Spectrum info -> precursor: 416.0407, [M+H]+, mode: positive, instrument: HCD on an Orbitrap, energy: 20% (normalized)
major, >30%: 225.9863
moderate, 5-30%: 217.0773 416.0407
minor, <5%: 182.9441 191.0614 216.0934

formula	C19H15BrFN3O2
smiles	O=C(NCCn1nc(-c2ccc(F)cc2)ccc1=O)c1cccc(Br)c1
